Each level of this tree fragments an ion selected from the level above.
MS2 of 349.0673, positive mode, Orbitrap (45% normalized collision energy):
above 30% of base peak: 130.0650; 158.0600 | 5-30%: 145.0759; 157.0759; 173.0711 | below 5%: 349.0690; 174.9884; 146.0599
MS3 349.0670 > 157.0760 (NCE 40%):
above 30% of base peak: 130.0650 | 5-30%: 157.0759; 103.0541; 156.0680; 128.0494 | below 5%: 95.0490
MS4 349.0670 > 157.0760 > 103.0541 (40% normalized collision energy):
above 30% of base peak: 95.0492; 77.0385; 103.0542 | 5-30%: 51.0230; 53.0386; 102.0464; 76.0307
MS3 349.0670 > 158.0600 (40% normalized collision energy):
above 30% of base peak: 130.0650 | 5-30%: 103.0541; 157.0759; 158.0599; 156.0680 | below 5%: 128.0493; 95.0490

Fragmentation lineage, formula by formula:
C16H17N2O3S2+ -(C6H8O3S2)-> C10H9N2+ -(C2H2N2)-> C8H7+
C16H17N2O3S2+ -(C6H9NO2S2)-> C10H8NO+
Adduct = [M+H]+
Formula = C16H16N2O3S2
Smiles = c1(CC)ccc(S(=O)(=O)NCc2cccnc2-c2ccco2)s1
